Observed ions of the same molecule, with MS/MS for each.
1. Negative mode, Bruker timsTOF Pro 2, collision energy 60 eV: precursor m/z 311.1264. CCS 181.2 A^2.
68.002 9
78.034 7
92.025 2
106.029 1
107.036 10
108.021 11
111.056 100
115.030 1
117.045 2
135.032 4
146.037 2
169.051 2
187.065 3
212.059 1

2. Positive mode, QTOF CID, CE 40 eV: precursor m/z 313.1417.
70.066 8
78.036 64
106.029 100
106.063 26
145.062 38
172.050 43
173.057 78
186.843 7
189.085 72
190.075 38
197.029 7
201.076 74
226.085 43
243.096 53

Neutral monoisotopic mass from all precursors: 312.1337 from 311.1264 as [M-H]-, 312.1344 from 313.1417 as [M+H]+.
FORMULA: C15H16N6O2
FRAGMENTS: from the [M-H]- precursor, 111.056 C5H7N2O-; 108.021 C4H2N3O-; 78.034 C5H4N-; 68.002 C2N2O-
SMILES: CCCc1nc(Cn2cc(NC(=O)c3ccncc3)cn2)no1
